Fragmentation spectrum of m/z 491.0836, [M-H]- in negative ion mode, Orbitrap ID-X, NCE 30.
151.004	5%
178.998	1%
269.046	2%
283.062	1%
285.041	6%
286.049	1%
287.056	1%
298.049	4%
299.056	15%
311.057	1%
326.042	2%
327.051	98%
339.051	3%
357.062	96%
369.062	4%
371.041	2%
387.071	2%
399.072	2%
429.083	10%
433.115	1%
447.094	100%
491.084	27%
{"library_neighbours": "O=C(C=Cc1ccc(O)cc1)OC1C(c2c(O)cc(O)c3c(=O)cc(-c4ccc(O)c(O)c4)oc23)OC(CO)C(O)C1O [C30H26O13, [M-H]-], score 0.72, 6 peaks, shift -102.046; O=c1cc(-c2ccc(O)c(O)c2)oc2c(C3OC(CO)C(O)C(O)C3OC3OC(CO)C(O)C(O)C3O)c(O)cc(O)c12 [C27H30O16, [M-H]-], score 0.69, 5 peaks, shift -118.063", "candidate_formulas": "C14H22ClFN4O12 (+0.4 ppm), C22H20O13 (+1.0 ppm), C20H16N10O2S2 (+2.0 ppm); 262 CHNOPSFCl formulas within 5 ppm", "formula": "C22H20O13", "precursor_ion": "C22H19O13-", "fragments": "447.094 C21H19O11-, 357.062 C18H13O8-, 327.051 C17H11O7-", "class": "Anthracenes", "smiles": "Cc1c(C(=O)O)c(O)cc2c1C(=O)c1c(O)c(C3OC(CO)C(O)C(O)C3O)c(O)c(O)c1C2=O", "name": "Carminic acid"}
